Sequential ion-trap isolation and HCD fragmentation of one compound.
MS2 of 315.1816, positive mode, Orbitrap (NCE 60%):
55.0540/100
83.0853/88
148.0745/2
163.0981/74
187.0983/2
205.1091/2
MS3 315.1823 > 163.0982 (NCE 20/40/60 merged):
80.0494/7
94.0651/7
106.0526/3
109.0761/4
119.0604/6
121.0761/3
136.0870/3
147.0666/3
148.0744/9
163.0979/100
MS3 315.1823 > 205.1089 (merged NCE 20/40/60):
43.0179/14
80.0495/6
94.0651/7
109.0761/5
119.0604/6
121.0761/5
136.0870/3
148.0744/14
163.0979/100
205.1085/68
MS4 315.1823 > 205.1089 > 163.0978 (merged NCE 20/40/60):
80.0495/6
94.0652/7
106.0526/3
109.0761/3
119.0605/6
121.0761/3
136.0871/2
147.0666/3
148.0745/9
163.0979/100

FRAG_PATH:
C17H23N4O2+ -(C9H12O2)-> C8H11N4+
C17H23N4O2+ -(C7H10O)-> C10H13N4O+ -(C2H2O)-> C8H11N4+
What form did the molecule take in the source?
[M+H]+
Q: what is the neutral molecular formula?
C17H22N4O2
Top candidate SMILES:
Cc1cc(C)c(-c2noc(C)n2)c(NC(=O)C2CCCCC2)n1
Identify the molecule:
N-[4,6-DIMETHYL-3-(5-METHYL-1,2,4-OXADIAZOL-3-YL)PYRIDIN-2-YL]CYCLOHEXANECARBOXAMIDE
